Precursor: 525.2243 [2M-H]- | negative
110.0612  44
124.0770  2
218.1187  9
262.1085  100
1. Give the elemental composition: C14H17NO4
2. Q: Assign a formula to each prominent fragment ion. 262.1085 C14H16NO4-; 218.1187 C13H16NO2-; 110.0612 C6H8NO-
3. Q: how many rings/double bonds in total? 7
4. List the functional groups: carboxylic acid; amide; furan
5. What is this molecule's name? 5-{[2-(cyclopent-2-en-1-yl)acetamido]methyl}-2-methylfuran-3-carboxylic acid
6. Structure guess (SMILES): Cc1oc(CNC(=O)CC2C=CCC2)cc1C(=O)O
7. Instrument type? Bruker timsTOF Pro 2
8. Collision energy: 20/40/60 eV combined
9. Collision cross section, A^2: 229.0
